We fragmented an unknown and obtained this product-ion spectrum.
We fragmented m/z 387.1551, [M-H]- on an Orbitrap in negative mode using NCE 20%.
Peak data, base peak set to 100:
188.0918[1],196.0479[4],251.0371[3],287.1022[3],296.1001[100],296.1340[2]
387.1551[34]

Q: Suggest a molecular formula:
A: C20H24N2O6
Q: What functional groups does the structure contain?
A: ester; carbamate; benzene ring; pyridine
Q: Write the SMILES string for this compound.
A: CC(C)(C)OC(=O)Nn1ccc(=O)c(OCc2ccccc2)c1C(=O)OCC
